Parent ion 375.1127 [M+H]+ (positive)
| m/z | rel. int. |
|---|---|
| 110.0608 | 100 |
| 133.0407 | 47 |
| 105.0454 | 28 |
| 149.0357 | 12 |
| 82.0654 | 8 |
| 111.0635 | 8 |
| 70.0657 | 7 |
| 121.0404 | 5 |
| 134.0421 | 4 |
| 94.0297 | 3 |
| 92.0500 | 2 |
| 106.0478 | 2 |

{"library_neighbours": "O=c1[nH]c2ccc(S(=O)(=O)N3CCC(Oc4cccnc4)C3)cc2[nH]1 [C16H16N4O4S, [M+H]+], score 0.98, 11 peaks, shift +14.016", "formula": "C17H18N4O4S", "fragments": "133.0407 C7H5N2O+; 110.0608 C6H8NO+; 105.0454 C6H5N2+; 82.0654 C5H8N+; 70.0657 C4H8N+", "diagnostic_ions": "70.0657 = pyrrolinium (proline/pyrrolidine immonium)", "rdbe": "11", "smiles": "Cc1ncccc1OC1CCN(S(=O)(=O)c2ccc3[nH]c(=O)[nH]c3c2)C1", "instrument": "Bruker timsTOF Pro 2", "collision_energy": "60 eV", "ccs": "188.8"}
